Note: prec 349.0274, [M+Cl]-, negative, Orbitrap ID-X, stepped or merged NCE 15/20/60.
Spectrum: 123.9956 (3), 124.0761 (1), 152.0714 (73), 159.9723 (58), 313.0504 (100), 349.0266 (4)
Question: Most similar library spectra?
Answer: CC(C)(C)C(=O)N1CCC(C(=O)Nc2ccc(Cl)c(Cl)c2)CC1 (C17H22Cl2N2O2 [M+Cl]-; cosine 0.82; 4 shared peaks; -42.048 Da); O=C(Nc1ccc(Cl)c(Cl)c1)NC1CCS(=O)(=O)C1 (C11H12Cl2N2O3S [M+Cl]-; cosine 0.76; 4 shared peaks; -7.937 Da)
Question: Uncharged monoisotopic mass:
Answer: 314.0589
Question: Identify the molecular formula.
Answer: C14H16Cl2N2O2
Question: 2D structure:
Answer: NC(=O)C1CCCCC1C(=O)Nc1ccc(Cl)c(Cl)c1
Question: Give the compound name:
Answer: Lu AF21934
